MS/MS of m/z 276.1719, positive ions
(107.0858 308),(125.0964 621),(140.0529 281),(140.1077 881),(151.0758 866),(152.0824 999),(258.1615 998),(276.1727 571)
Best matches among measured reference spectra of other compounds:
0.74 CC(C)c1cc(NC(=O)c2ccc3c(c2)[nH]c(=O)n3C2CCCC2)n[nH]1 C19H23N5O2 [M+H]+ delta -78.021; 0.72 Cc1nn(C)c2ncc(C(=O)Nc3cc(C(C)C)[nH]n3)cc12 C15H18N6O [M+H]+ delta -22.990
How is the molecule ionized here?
[M+H]+
What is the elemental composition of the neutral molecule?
C15H21N3O2
Precursor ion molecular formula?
C15H22N3O2+
Which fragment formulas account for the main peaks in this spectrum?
258.1615 C15H20N3O+; 152.0824 C7H10N3O+; 140.1077 C8H14NO+
What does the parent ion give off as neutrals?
H2O (water) to 258.1615
SMILES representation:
CCc1[nH]nc(NC(=O)c2cc(C(C)C)oc2C)c1C
Molecule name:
N-(3-ethyl-4-methyl-1H-pyrazol-5-yl)-2-methyl-5-(propan-2-yl)furan-3-carboxamide
Instrument:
Orbitrap ID-X
Collision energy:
NCE 30
